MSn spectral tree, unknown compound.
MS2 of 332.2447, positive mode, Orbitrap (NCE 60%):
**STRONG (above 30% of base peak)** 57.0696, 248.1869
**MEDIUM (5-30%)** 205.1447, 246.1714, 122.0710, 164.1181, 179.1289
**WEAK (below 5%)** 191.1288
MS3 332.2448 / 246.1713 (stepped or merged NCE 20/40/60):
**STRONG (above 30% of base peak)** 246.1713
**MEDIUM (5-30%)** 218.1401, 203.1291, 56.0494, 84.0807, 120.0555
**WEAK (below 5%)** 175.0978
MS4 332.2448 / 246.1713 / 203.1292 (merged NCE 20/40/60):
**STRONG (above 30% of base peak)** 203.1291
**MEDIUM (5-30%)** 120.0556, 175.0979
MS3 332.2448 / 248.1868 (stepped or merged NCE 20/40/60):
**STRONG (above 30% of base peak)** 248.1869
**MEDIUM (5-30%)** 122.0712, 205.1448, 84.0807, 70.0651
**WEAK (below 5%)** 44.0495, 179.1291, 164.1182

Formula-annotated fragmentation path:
C18H30N5O+, minus C5H10O gives C13H20N5+, minus C2H5N gives C11H15N4+
C18H30N5O+, minus C5H8O gives C13H22N5+
Q: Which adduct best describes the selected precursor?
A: [M+H]+
Q: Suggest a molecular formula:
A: C18H29N5O
Q: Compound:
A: 2,2-DIMETHYL-1-{4-[6-(PIPERIDIN-1-YL)PYRIDAZIN-3-YL]PIPERAZIN-1-YL}PROPAN-1-ONE
Q: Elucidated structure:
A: C(=O)(N1CCN(c2ccc(N3CCCCC3)nn2)CC1)C(C)(C)C
